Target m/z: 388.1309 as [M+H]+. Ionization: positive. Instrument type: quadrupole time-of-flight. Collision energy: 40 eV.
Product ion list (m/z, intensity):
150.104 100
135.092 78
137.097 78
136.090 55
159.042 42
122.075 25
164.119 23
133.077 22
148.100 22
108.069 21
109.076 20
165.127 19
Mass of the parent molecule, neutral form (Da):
387.1228
Give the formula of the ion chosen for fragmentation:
C17H21F3N3O2S+
Assigned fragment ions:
159.042 C8H6F3+, 109.076 C6H9N2+, 108.069 C6H8N2+
Which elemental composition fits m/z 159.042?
C8H6F3+
Formula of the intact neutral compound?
C17H20F3N3O2S
Note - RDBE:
8
Inferred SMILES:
FC(F)(F)c1ccccc1CS(=O)(=O)N(C)C1CCCc2c1cnn2C
